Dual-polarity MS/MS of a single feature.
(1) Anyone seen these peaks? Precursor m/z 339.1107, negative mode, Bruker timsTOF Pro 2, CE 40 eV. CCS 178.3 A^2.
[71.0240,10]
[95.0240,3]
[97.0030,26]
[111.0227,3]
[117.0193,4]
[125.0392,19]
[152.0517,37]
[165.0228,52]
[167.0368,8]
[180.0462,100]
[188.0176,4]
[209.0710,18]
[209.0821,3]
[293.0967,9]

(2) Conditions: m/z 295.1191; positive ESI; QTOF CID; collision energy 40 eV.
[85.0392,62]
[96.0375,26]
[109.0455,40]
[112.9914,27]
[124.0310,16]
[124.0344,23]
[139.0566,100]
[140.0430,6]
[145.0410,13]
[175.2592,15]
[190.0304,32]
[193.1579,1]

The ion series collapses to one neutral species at 294.1125 from 339.1107 as [M+HCOO]-; 294.1118 from 295.1191 as [M+H]+.
formula	C13H15FN4O3
fragments	from the [M+H]+ precursor, 139.0566 C8H8FO+; 124.0344 C7H5FO+; 109.0455 C7H6F+; 96.0375 C6H5F+; 85.0392 C3H5N2O+
smiles	c1c(CNC(=O)NCc2nc(C)no2)cc(F)cc1OC
name	1-[(3-fluoro-5-methoxyphenyl)methyl]-3-[(3-methyl-1,2,4-oxadiazol-5-yl)methyl]urea
